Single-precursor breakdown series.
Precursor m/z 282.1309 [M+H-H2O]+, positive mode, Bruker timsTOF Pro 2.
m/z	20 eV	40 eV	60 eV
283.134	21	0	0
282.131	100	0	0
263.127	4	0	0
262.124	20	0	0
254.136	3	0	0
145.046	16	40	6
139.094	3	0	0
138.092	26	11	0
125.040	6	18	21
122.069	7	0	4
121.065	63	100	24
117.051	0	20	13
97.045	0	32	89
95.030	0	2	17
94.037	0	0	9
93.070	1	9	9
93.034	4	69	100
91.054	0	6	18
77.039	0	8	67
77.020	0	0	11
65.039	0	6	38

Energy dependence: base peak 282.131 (C15H18F2NO2+) at low CE -> 93.034 (C6H5O+) at high CE.
{"formula": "C15H19F2NO3", "smiles": "O=C(O)C1C2CCC(C2)C1NC(=O)C1C2CCC(F)(F)C21"}
